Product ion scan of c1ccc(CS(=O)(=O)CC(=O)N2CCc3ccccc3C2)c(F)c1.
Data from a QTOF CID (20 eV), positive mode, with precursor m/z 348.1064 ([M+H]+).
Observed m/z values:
strong (>30%): 109.046 284.145 348.107
medium (5-30%): 134.098 160.076 174.092 175.099 222.059 264.139
weak (<5%): 132.082 158.097 242.134 283.137
Ion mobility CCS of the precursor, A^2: 171.0
